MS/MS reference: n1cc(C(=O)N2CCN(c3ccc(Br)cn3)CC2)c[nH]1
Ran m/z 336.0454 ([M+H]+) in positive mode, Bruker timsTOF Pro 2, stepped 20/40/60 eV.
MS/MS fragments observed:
strong (>30%): 95.0246 198.9872 242.0292 336.0458
medium (5-30%): 155.9448
weak (<5%): 119.0607 225.0026
